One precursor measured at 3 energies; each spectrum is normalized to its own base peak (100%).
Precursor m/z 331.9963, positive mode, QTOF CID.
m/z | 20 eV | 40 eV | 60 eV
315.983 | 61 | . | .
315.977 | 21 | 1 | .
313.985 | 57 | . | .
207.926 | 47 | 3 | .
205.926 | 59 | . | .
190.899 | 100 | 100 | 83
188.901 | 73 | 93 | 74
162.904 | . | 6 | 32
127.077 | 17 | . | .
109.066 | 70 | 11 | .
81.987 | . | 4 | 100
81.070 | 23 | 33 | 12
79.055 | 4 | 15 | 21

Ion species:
[M+H]+
Major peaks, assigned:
313.985 C12H13BrNO2S+, 205.926 C5H5BrNOS+, 188.901 C5H2BrOS+, 127.077 C7H11O2+, 109.066 C7H9O+, 81.987 C4H2S+, 81.070 C6H9+, 79.055 C6H7+
Which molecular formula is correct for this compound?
C12H14BrNO3S
Proposed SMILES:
s1cc(C(=O)NCC(CC2CC2)C(=O)O)cc1Br
State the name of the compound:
3-[(5-bromothiophen-3-yl)formamido]-2-(cyclopropylmethyl)propanoic acid
